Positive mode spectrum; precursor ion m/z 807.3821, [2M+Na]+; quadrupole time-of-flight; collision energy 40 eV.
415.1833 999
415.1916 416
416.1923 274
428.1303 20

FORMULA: C21H24N6O2
RDBE: 13
